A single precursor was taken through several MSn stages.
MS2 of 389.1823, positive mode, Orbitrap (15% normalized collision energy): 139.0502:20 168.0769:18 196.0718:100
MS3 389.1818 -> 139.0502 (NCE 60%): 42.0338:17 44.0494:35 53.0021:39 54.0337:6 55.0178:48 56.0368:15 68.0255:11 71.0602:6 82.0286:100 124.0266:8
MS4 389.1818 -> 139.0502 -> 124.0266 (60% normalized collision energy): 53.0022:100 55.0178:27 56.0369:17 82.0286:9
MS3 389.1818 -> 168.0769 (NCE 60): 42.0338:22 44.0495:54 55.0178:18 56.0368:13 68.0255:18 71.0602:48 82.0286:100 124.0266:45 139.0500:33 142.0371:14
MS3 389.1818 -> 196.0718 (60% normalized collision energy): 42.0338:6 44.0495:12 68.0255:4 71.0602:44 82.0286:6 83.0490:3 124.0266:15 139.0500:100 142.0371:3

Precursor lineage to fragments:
C19H25N4O5+ -(C13H18N2O3)-> C6H7N2O2+ -(CH3)-> C5H4N2O2+
C19H25N4O5+ -(C12H15NO3)-> C7H10N3O2+
C19H25N4O5+ -(C11H15NO2)-> C8H10N3O3+
{"adduct": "[M+H]+", "formula": "C19H24N4O5", "smiles": "CCCCOC(=O)c1ccc(NC(=O)CNC(=O)c2cn(C)nc2OC)cc1"}
